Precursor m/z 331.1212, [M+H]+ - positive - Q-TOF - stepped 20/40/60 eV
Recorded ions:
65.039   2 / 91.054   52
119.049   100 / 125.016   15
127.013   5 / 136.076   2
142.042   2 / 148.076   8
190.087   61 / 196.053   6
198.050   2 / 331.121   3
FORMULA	C18H19ClN2O2
GROUPS	amide; benzene ring; aryl chloride
SMILES	Cc1cccc(C(=O)NCCC(=O)NCc2ccccc2Cl)c1
